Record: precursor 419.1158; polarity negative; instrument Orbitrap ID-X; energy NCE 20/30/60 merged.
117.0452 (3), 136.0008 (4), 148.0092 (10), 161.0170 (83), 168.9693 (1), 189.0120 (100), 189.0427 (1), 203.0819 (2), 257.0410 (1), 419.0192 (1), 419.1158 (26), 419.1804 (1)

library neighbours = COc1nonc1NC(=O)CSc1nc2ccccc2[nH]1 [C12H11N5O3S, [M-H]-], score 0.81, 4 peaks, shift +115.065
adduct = [M-H]-
formula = C20H19F3N4OS
precursor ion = C20H18F3N4OS-
fragments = 189.0120 C9H5N2OS-, 161.0170 C8H5N2S-, 148.0092 C7H4N2S-, 117.0452 C7H5N2-
smiles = O=C(CSc1nc2ccccc2[nH]1)N1CCN(c2cccc(C(F)(F)F)c2)CC1
